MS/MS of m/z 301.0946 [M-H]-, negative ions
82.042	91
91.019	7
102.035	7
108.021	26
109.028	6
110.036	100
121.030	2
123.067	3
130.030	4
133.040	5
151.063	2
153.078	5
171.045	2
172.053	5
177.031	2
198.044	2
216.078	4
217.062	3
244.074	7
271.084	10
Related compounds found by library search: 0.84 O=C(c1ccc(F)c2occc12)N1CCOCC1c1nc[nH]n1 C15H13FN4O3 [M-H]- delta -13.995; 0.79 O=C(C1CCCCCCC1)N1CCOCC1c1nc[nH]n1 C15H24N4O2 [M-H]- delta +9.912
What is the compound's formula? C14H14N4O4
Can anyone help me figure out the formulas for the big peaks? 271.084 C13H11N4O3-; 244.074 C12H10N3O3-; 110.036 C4H4N3O-; 109.028 C6H5O2-; 108.021 C4H2N3O-; 102.035 C7H4N-; 91.019 C6H3O-; 82.042 C3H4N3-
Structure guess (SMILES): O=C(c1cccc2c1OCO2)N1CCOCC1c1nc[nH]n1
Instrument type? Bruker timsTOF Pro 2
CE: 40 eV
Collision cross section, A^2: 165.0
